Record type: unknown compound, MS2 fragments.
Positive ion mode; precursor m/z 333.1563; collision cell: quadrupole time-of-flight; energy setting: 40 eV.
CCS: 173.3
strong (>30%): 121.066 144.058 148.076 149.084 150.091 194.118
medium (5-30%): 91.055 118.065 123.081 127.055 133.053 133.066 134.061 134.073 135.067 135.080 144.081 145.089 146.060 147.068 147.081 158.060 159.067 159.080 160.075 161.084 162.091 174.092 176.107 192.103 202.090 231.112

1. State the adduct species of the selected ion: [M+H]+
2. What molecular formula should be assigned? C16H20N4O4
3. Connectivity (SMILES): COc1cccc(C2CN(C(=O)NCc3nonc3C)CCO2)c1
